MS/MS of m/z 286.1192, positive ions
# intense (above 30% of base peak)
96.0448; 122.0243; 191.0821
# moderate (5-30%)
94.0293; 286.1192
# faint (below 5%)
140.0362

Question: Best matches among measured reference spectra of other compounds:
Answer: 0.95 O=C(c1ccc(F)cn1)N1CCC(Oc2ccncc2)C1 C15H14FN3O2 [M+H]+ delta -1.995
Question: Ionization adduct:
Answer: [M+H]+
Question: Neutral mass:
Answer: 285.1113
Question: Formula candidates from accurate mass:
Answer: C8H21ClN5O2P (-0.8 ppm), C15H15N3O3 (+2.0 ppm), C13H20NO4P (-3.8 ppm); 29 CHNOPSFCl formulas within 10 ppm
Question: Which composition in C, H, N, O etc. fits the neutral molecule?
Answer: C15H15N3O3
Question: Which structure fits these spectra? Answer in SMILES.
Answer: O=C(c1cccc(=O)[nH]1)N1CCC(Oc2ccncc2)C1
Question: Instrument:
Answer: Bruker timsTOF Pro 2
Question: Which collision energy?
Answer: 20 eV
Question: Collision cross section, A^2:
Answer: 169.8
